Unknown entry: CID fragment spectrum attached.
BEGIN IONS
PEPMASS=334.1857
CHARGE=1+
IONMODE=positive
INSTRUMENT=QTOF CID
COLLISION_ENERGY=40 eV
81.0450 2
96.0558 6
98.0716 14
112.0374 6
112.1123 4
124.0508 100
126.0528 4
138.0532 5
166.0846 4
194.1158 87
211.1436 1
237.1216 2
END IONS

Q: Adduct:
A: [M+H]+
Q: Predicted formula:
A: C14H22F3N5O
Q: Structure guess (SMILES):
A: Cn1ccc(NC(=O)NCCC2CCN(CC(F)(F)F)CC2)n1
